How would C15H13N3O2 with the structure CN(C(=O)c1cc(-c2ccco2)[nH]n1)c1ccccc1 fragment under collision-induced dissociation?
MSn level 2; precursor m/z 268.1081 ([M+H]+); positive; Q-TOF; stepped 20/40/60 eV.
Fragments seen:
Intense (> 30 %):
161.035 [C8H5N2O2+]
Moderate (5–30 %):
77.039 [C6H5+]	78.034	105.034 [C7H5O+]	106.029	268.109 [C15H14N3O2+]
Faint (≤ 5 %):
105.045 [C6H5N2+]	108.081 [C7H10N+]	133.040 [C7H5N2O+]
Ion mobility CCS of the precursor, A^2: 156.4
